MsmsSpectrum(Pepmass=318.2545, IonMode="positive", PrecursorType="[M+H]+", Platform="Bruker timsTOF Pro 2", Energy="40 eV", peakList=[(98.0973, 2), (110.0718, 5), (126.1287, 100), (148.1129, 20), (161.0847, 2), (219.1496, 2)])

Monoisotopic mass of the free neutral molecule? 317.2467
Neutral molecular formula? C19H31N3O
How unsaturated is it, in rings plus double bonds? 6
Candidate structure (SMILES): N(CC1CCN(CC)CC1)c1ccc(C(=O)N(CC)CC)cc1
What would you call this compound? N,N-diethyl-4-{[(1-ethylpiperidin-4-yl)methyl]amino}benzamide
